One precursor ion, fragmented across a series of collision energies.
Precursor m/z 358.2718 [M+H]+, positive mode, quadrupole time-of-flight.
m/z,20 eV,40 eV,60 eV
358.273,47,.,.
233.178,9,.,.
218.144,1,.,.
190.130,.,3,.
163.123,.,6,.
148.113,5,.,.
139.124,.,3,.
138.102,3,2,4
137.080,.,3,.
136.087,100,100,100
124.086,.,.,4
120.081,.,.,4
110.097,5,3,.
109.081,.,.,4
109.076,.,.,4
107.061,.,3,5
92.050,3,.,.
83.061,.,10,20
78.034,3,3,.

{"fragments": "136.087 C7H10N3+; 83.061 C4H7N2+", "formula": "C19H31N7", "smiles": "CN(Cc1cnc(N(C)C)nc1)CC1CCCN(C)C1c1cncn1C"}
